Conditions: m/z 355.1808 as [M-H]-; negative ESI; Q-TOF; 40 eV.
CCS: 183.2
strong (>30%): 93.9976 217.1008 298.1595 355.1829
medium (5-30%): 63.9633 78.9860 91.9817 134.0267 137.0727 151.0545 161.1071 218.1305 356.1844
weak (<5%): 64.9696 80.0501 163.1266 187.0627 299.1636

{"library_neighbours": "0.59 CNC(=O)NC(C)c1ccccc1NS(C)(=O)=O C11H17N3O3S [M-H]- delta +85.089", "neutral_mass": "356.1882", "formula": "C16H28N4O3S", "precursor_ion": "C16H27N4O3S-", "groups": "amide, tertiary amine, sulfonamide, piperidine", "smiles": "CNC(=O)c1ccc(C2CCCCN2CCCNS(C)(=O)=O)n1C"}
